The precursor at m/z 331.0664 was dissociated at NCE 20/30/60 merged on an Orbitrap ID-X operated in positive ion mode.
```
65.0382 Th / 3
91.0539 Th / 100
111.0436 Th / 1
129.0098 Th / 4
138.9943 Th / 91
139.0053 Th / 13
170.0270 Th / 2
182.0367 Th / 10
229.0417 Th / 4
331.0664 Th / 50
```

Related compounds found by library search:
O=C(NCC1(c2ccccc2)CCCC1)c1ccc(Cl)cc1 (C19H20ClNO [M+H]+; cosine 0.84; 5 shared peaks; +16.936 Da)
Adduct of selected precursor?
[M+H]+
Formula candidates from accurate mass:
C17H15ClN2OS (-0.7 ppm), C13H16FN2O3PS (-3.6 ppm), C19H16Cl2O (+3.9 ppm); 46 CHNOPSFCl formulas within 5 ppm
Empirical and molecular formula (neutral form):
C17H15ClN2OS
Peak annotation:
182.0367 C9H9ClNO+, 138.9943 C7H4ClO+, 91.0539 C7H7+
Which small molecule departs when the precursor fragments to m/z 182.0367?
C8H7NS
Which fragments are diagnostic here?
91.0539 = benzyl/tropylium
Identify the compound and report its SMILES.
O=C(c1ccccc1Cl)N1CCN=C1SCc1ccccc1
